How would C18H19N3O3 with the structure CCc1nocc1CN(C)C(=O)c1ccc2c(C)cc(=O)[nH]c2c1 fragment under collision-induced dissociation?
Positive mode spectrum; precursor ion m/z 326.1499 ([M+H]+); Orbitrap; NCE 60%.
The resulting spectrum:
strong (>30%): 103.054 130.066 148.076 176.071 186.056
medium (5-30%): 54.034 159.068 199.088
